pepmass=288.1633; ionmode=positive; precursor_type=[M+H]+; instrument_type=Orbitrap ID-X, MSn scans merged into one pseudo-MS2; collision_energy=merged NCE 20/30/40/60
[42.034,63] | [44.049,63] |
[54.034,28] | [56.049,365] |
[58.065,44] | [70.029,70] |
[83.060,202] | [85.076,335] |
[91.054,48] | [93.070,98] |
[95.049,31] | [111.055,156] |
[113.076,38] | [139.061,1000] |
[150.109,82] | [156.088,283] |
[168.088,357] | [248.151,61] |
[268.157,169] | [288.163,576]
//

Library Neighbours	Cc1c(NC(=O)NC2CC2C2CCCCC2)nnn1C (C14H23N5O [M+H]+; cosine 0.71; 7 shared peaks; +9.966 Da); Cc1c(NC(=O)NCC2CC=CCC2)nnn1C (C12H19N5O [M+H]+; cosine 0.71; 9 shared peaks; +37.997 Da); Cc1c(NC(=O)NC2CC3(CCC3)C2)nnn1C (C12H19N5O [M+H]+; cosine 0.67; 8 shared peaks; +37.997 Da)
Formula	C12H19F2N5O
Fragments	168.088 C6H10N5O+, 156.088 C5H10N5O+, 139.061 C5H7N4O+, 85.076 C4H9N2+, 56.049 C3H6N+
Smiles	c1(C)c(NC(=O)NCC2CCCCC2(F)F)nnn1C
